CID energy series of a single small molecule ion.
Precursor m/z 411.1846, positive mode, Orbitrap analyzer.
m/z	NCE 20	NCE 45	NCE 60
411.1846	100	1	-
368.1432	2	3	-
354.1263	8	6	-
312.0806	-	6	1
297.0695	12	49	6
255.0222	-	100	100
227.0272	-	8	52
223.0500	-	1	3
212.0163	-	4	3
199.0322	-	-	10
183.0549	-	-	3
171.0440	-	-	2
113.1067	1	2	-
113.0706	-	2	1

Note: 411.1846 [C22H27N4O2S+] is the top peak at low CE, replaced by 255.0222 [C13H7N2O2S+] once the energy is high.
What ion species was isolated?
[M+H]+
Determine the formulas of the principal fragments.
297.0695 C16H13N2O2S+; 255.0222 C13H7N2O2S+; 227.0272 C12H7N2OS+
Formula:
C22H26N4O2S
SMILES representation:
CC(C)N1C(=O)c2cccnc2Sc2cc(C(=O)N3CCCN(C)CC3)ccc21
